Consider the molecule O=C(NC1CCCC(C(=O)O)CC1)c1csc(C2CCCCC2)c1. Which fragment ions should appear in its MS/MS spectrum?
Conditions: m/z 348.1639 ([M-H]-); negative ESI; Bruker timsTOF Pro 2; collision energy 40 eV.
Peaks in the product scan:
strong (>30%): 165.075 [C10H13S-]
medium (5-30%): 208.080 [C11H14NOS-] 348.166 [C19H26NO3S-]
weak (<5%): 139.077 [C8H11O2-] 304.176 [C18H26NOS-]
